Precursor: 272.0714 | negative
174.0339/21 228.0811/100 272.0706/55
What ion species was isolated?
[M-H]-
What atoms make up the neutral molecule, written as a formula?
C10H15N3O4S
Top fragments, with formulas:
228.0811 C9H14N3O2S-; 174.0339 C5H8N3O2S-
What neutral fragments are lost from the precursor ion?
CO2 (carbon dioxide) to 228.0811
Please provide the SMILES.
Cc1nc(S(=O)(=O)N2CCC(C(=O)O)C2)cn1C
Instrument:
Bruker timsTOF Pro 2
CE:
20 eV
Collision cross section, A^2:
164.4
